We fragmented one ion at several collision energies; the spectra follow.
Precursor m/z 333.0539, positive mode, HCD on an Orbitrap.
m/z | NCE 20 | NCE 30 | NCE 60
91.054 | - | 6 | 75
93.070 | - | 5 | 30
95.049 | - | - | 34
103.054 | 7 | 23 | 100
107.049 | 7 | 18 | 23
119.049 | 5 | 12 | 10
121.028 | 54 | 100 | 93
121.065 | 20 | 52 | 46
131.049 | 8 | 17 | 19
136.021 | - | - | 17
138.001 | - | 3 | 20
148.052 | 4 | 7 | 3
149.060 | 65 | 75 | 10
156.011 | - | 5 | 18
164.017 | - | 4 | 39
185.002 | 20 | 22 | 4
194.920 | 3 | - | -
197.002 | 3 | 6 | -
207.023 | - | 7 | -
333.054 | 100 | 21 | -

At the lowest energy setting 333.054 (C15H13N2O5S+) is the base peak; at the highest, 103.054 (C8H7+) is.
Adduct: [M+H]+
Neutral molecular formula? C15H12N2O5S
Which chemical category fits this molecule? Organoheterocyclic compounds > Benzodioxanes > Benzo-1,4-dioxanes
Proposed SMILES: O=c1c2sccc2n(CC2COc3ccccc3O2)c(=O)n1O
